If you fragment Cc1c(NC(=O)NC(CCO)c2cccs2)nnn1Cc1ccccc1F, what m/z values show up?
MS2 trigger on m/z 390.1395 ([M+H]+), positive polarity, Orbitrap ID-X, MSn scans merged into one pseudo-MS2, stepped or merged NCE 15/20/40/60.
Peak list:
strong (>30%): 109.045 [C7H6F+] 111.026 [C6H7S+] 141.036 [C7H9OS+] 250.110 [C11H13FN5O+]
medium (5-30%): 57.013 83.029 97.010 [C5H5S+] 179.098
